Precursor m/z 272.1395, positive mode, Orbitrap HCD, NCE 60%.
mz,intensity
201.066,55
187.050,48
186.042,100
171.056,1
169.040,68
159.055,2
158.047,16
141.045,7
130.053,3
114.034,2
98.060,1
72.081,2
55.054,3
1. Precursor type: [M+H]+
2. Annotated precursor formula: C15H18N3O2+
3. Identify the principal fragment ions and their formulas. 201.066 C11H9N2O2+, 187.050 C10H7N2O2+, 186.042 C10H6N2O2+, 169.040 C10H5N2O+, 158.047 C9H6N2O+, 141.045 C9H5N2+, 130.053 C8H6N2+
4. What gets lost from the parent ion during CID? C4H9N (pyrrolidine) to 201.066
5. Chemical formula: C15H17N3O2
6. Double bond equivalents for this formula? 9
7. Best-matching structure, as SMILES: COc1ccc2cc(NC(=O)N3CCCC3)ccc2n1
